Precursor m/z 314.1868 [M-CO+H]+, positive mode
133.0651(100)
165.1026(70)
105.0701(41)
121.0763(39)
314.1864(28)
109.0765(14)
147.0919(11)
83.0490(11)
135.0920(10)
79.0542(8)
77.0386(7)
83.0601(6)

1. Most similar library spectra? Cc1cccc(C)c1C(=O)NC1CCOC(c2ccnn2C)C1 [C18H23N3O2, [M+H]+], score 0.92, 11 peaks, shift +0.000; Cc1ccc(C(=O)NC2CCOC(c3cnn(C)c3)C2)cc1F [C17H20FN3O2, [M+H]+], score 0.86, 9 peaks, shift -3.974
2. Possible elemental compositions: C19H23N3O3 (+1.5 ppm), C9H21F2N9O3 (+2.6 ppm), C11H27N5O5S (+3.4 ppm), C12H28N3O6P (+8.4 ppm), C14H21F2N7O (-9.2 ppm); 43 CHNOPSFCl formulas within 10 ppm
3. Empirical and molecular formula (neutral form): C19H23N3O3
4. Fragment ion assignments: 133.0651 C9H9O+, 121.0763 C7H9N2+, 109.0765 C6H9N2+, 105.0701 C8H9+, 83.0490 C5H7O+
5. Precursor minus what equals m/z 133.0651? C9H15N3O
6. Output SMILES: COc1ccc2c(c1)CCN(C(=O)c1c[nH]nc1C1CCOC1)CC2
7. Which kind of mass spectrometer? Bruker timsTOF Pro 2
8. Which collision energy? 20/40/60 eV combined
9. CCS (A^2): 184.9
